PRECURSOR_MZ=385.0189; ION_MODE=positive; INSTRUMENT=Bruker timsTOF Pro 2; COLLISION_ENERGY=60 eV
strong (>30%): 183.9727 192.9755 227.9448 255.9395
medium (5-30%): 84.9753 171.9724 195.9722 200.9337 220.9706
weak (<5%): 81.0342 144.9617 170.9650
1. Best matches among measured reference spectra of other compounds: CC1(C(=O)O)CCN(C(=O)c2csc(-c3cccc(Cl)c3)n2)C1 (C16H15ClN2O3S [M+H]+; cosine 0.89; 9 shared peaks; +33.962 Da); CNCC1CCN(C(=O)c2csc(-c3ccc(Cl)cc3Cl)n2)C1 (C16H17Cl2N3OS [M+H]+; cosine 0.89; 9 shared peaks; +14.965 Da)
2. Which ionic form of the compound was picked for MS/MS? [M+H]+
3. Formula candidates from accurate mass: C14H12F4O4S2 (+0.8 ppm), C16H14Cl2N2O3S (+3.7 ppm), C12H9F4N2O6P (-4.7 ppm), C14H16Cl2FO5P (+5.2 ppm), C22H8O5S (+6.2 ppm); 222 CHNOPSFCl formulas within 10 ppm
4. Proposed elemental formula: C16H14Cl2N2O3S
5. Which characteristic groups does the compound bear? ester; amide; methoxy; benzene ring; thiazole; aryl chloride
6. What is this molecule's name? methyl (1r,3r)-3-[2-(2,6-dichlorophenyl)-1,3-thiazole-4-amido]cyclobutane-1-carboxylate
7. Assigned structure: COC(=O)C1CC(NC(=O)c2csc(-c3c(Cl)cccc3Cl)n2)C1
